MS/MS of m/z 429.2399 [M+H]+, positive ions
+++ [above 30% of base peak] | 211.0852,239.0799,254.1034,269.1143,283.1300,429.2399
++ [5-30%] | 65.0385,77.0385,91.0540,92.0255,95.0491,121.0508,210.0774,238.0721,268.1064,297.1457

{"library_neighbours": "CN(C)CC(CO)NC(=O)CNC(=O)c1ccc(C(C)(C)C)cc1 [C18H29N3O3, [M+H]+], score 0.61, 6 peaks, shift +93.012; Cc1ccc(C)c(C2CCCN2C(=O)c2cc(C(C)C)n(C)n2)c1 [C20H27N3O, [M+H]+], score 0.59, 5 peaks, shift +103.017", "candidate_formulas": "C20H39F2O3PS (+0.2 ppm), C25H28N6O (+0.4 ppm), C19H33ClF4N4 (-0.9 ppm); 47 CHNOPSFCl formulas within 5 ppm", "formula": "C25H28N6O", "diagnostic_ions": "91.0540 = benzyl/tropylium; 77.0385 = phenyl", "smiles": "COc1ccc(Nc2nc(N3CCC(Cc4ccccc4)CC3)nc3c2cnn3C)cc1", "name": "6-(4-benzylpiperidin-1-yl)-N-(4-methoxyphenyl)-1-methyl-1H-pyrazolo[3,4-d]pyrimidin-4-amine", "instrument": "Orbitrap ID-X, MSn scans merged into one pseudo-MS2", "collision_energy": "NCE 20/40/60 merged"}
